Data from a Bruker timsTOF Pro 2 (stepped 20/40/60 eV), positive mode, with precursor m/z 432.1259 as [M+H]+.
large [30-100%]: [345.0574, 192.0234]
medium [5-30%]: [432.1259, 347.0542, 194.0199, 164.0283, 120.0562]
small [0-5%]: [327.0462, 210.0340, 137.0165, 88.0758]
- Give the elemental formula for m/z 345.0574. C16H14ClN4OS+
- So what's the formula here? C20H22ClN5O2S
- Please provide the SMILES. c1c(-c2nc(C(=O)NCC(c3cccc(Cl)c3)N3CCOCC3)cs2)cnn1C
